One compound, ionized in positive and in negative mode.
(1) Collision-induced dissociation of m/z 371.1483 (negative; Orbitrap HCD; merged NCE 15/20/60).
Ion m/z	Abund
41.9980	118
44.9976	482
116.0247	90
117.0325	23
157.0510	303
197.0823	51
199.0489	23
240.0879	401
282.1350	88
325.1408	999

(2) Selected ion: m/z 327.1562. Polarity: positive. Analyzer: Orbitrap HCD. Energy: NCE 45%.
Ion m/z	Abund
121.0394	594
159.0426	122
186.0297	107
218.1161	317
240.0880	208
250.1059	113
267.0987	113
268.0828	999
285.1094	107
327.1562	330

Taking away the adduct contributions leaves 326.1501 from 371.1483 as [M+HCOO]-; 326.1489 from 327.1562 as [M+H]+.
Q: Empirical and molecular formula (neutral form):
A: C16H18N6O2
Q: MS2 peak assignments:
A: from the [M+H]+ precursor, 268.0828 C13H10N5O2+, 267.0987 C13H11N6O+, 240.0880 C12H10N5O+, 218.1161 C11H14N4O+, 159.0426 C8H5N3O+
Q: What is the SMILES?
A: c12cc(-c3nc(C4CC4)no3)ccn1c(CC(=O)NC(C)C)nn2
Q: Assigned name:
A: 2-[7-(3-CYCLOPROPYL-1,2,4-OXADIAZOL-5-YL)-[1,2,4]TRIAZOLO[4,3-A]PYRIDIN-3-YL]-N-(PROPAN-2-YL)ACETAMIDE
